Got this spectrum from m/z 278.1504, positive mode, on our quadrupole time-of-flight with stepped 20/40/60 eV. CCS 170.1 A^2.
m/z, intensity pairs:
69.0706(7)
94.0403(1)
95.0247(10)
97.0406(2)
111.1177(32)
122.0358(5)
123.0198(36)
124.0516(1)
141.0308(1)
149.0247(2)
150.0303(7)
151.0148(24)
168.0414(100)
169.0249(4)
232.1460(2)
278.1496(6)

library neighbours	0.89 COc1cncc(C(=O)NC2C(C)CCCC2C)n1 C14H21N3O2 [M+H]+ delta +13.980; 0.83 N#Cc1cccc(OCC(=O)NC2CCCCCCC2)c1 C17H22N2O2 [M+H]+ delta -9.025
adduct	[M+H]+
formula	C14H19N3O3
smiles	CC(NC(=O)c1cnc(C(=O)O)cn1)C1CCCCC1
